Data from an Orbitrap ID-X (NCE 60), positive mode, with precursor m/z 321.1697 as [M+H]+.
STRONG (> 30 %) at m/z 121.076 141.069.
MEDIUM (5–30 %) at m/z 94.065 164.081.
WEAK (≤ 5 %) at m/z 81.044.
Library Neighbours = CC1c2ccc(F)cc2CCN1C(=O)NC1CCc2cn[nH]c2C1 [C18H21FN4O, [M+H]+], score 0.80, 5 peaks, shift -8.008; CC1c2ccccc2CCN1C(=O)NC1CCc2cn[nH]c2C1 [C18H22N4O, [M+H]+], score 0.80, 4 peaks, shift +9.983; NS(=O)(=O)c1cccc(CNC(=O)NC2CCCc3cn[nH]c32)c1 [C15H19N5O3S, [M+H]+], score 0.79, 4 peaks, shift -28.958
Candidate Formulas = C12H17FN10 (+0.8 ppm), C19H28S2 (-2.6 ppm), C19H20N4O (-4.0 ppm); 17 CHNOPSFCl formulas within 5 ppm
Formula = C19H20N4O
Smiles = O=C(NCc1cccc2ccccc12)NC1CCn2nccc2C1
